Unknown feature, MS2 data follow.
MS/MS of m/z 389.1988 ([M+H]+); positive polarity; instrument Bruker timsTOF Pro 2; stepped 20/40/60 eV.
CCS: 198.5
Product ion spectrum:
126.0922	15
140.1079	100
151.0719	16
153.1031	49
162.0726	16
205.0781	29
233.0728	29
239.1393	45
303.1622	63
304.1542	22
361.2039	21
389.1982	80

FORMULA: C20H25FN4O3
SMILES: CCN1CCN(C(=O)CCc2nc(-c3ccc(F)c(C)c3)no2)C(C)(C)C1=O
NAME: 1-ethyl-4-{3-[3-(4-fluoro-3-methylphenyl)-1,2,4-oxadiazol-5-yl]propanoyl}-3,3-dimethylpiperazin-2-one
